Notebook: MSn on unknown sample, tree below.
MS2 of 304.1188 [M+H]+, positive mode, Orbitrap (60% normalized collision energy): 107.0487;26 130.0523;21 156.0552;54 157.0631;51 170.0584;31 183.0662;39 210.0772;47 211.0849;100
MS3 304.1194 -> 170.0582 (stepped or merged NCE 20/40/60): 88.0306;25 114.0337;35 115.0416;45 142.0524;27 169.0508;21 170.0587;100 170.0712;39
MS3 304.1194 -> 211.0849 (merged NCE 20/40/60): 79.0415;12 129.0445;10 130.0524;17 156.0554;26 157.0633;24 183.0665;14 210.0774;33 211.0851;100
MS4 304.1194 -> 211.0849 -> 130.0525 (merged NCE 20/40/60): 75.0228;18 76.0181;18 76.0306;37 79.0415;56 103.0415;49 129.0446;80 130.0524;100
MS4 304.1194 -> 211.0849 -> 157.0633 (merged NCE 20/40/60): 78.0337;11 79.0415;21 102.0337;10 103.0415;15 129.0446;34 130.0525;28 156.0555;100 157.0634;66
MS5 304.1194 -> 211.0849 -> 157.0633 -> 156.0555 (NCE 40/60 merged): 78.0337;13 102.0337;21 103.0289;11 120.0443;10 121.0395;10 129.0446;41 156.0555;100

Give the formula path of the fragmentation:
C17H14N5O+ -(C6H5O)-> C11H9N5+ -(C2H2N2)-> C9H7N3+ -(H)-> C9H6N3+
FORMULA	C17H13N5O
SMILES	c1ccc(OCc2nc3nccc(-c4cccnc4)n3n2)cc1
